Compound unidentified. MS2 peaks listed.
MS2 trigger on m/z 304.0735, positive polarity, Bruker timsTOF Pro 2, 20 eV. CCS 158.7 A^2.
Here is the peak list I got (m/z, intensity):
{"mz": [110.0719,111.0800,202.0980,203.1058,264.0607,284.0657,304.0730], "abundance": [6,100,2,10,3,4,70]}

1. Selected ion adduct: [M+H]+
2. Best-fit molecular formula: C12H12F3N3OS
3. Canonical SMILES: Cc1nnc(COc2ccccc2SC(F)(F)F)n1C
4. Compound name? 3,4-dimethyl-5-({2-[(trifluoromethyl)sulfanyl]phenoxy}methyl)-4H-1,2,4-triazole
